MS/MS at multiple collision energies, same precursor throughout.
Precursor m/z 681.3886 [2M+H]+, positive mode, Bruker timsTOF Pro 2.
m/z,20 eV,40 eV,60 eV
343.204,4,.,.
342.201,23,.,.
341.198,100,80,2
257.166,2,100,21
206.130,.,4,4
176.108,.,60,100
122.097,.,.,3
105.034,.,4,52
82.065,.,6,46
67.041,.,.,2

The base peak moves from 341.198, C19H25N4O2+, at the lowest energy to 176.108, C11H14NO+, at the highest.
{"formula": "C19H24N4O2", "smiles": "Cc1nnc(CN2C3CCC2CC(N(C)C(=O)c2ccccc2)C3)o1", "name": "N-methyl-N-{8-[(5-methyl-1,3,4-oxadiazol-2-yl)methyl]-8-azabicyclo[3.2.1]octan-3-yl}benzamide"}
